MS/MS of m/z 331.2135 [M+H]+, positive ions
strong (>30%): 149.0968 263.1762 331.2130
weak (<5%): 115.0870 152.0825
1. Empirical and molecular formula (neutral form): C18H26N4O2
2. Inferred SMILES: COc1c(C)cc(CN(C)C(=O)NCCCn2ccnc2)cc1C
3. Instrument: Bruker timsTOF Pro 2
4. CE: 20 eV
5. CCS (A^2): 174.4
